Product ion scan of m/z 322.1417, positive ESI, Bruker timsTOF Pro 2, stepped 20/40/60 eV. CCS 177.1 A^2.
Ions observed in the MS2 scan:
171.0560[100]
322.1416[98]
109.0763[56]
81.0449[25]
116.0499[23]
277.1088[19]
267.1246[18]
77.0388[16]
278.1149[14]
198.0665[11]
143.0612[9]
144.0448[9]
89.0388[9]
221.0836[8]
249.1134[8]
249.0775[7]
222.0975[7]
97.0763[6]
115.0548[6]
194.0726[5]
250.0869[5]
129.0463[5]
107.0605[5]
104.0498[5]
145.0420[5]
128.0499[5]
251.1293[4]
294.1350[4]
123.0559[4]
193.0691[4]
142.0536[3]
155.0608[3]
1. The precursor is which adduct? [M+H]+
2. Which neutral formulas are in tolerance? C16H15N7O (+1.9 ppm), C15H28ClNS2 (-2.3 ppm), C18H21F2NS (-5.8 ppm); 41 CHNOPSFCl formulas within 10 ppm
3. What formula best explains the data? C16H15N7O
4. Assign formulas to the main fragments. 109.0763 C6H9N2+, 81.0449 C4H5N2+, 77.0388 C6H5+
5. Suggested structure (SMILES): CCn1ccnc1Cn1nnc2c(cnn2-c2ccccc2)c1=O
